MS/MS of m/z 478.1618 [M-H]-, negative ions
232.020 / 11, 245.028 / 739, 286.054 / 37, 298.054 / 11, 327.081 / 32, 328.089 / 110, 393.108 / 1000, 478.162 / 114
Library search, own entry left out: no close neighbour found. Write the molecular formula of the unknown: C23H25ClF3N5O. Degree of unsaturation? 12. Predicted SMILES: O=C(NC(C)C)N1CCC(N=C2Nc3cc(F)ccc3N(CC(F)F)c3ccc(Cl)cc32)C1. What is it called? NVS-PAK1-1. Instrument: Orbitrap ID-X. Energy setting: NCE 20/30/60 merged.
